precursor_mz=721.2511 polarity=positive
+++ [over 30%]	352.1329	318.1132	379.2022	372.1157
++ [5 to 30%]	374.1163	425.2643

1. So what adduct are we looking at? [2M+Na]+
2. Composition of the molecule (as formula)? C16H20ClN5O2
3. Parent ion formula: C32H40Cl2N10NaO4+
4. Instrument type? Bruker timsTOF Pro 2
5. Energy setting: 60 eV
6. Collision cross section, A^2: 234.9
